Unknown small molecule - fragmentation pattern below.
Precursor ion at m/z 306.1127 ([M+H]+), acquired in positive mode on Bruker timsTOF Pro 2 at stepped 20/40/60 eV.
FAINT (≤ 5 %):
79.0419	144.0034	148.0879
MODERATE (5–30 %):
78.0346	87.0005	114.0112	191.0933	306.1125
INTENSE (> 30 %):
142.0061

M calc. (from [M+H]+): 306.1127 - 1.0073 = 305.1054 Da
Elemental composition C14H16ClN5O (+3.6 ppm, RDBE 9), picked from 44 formulas within 10 ppm.
Main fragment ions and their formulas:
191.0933 C9H11N4O+, loss of C5H6ClN
142.0061 C6H5ClNO+, loss of C8H12N4
114.0112 C5H5ClN+, loss of C9H12N4O
78.0346 C5H4N+, loss of C9H13ClN4O
Bond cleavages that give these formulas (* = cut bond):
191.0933 *C(=O)N1CCN(c2cccnn2)CC1
142.0061 *C(=O)c1cc(Cl)cn1C
114.0112 *c1cc(Cl)cn1C
78.0346 *c1cc(*)n(C)c1
Structure: Cn1cc(Cl)cc1C(=O)N1CCN(c2cccnn2)CC1 (C14H16ClN5O).
